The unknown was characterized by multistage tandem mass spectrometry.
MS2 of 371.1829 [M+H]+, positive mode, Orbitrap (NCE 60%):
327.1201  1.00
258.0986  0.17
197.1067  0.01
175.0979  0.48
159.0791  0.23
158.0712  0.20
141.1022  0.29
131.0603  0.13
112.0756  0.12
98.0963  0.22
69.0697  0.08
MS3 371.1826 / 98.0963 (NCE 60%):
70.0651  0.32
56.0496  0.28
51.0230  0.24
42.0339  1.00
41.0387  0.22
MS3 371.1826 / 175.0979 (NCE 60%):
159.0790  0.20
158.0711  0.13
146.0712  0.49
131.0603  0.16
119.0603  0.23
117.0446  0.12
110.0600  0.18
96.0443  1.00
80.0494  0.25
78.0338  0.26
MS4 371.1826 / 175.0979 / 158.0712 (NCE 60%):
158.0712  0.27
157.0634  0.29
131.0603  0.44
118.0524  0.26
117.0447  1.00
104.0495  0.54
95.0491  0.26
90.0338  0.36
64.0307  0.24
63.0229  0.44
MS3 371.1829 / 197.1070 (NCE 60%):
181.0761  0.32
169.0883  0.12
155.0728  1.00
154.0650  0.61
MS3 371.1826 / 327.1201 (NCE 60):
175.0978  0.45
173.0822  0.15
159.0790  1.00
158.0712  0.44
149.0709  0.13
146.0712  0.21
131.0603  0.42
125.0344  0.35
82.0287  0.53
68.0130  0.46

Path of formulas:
C18H23N6O3+, minus C12H11N5O3 gives C6H12N+
C18H23N6O3+, minus C9H12N2O3 gives C9H11N4+, minus H3N gives C9H8N3+
C18H23N6O3+, minus C3H8 gives C15H15N6O3+
Formula	C18H22N6O3
Smiles	CCC1(CC)NC(=O)N(CC(=O)NCc2ccnc(-n3ccnc3)c2)C1=O
